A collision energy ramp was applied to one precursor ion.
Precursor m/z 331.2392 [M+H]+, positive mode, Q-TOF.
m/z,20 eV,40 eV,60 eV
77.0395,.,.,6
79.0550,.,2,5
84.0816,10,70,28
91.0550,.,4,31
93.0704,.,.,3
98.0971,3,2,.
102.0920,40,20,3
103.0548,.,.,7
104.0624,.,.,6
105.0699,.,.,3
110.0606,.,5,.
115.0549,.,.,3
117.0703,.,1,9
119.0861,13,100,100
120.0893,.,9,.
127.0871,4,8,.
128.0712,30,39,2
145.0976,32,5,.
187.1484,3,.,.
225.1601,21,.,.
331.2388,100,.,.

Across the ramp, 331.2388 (C20H31N2O2+) is the base peak at the low end and 119.0861 (C9H11+) at the high end.
Q: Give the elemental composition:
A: C20H30N2O2
Q: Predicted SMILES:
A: c1(C)ccc(C2(CNC(=O)N3CCC(O)CC3)CCCC2)c(C)c1
